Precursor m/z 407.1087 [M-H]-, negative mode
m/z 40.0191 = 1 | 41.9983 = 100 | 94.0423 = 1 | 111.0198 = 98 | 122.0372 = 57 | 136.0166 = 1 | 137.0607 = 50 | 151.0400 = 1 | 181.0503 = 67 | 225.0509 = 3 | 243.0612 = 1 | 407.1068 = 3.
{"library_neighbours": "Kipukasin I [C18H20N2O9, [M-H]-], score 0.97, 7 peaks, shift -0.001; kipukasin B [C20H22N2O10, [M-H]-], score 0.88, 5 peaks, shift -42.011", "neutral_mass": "408.1169", "candidate_formulas": "C12H21N6O8P (+0.3 ppm), C18H20N2O9 (-2.2 ppm), C20H23ClFN2O2P (-2.4 ppm), C19H24N2O4S2 (-4.3 ppm), C20H22F2N2OS2 (+4.4 ppm); 100 CHNOPSFCl formulas within 5 ppm", "formula": "C18H20N2O9", "fragments": "225.0509 C9H9N2O5-; 181.0503 C9H9O4-; 137.0607 C8H9O2-; 122.0372 C7H6O2-; 111.0198 C4H3N2O2-; 41.9983 CNO-", "class": "Nucleosides, nucleotides, and analogues > Pyrimidine nucleosides", "smiles": "COc1cc(O)cc(C)c1C(=O)OC1C(O)C(CO)OC1n1ccc(=O)[nH]c1=O", "name": "Kipukasin H", "reported_from": "Aspergillus versicolor", "instrument": "Orbitrap ID-X, MSn scans merged into one pseudo-MS2", "collision_energy": "merged NCE 20/30/40/60"}
